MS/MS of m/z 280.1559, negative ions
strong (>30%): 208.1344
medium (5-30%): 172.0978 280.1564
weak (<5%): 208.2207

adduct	[M-H]-
formula	C15H23NO4
groups	carboxylic acid; amide
smiles	O=C(O)CCN(C(=O)C1CC=CCC1)C1CCOCC1
instrument	Bruker timsTOF Pro 2
collision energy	20/40/60 eV combined
ccs	173.2
